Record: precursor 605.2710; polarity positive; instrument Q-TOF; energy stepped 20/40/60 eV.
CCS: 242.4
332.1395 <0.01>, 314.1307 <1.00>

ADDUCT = [2M+Na]+
FORMULA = C15H21N3OS
FRAGMENTS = 314.1307 C15H21N3NaOS+
